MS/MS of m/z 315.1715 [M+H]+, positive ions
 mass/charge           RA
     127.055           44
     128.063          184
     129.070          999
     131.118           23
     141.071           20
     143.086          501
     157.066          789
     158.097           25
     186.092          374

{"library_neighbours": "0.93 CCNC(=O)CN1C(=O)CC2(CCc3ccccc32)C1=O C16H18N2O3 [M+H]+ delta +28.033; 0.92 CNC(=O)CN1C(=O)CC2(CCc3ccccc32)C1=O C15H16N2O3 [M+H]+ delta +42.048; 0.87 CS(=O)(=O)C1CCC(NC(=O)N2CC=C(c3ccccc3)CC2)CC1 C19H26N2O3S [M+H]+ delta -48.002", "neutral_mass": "314.1630", "formula": "C18H22N2O3", "fragments": "157.066 C11H9O+; 143.086 C11H11+; 129.070 C10H9+", "groups": "amide; imide; benzene ring", "smiles": "CC(C)CNC(=O)CN1C(=O)CC2(CCc3ccccc32)C1=O", "instrument": "Bruker timsTOF Pro 2", "collision_energy": "40 eV", "ccs": "176.9"}
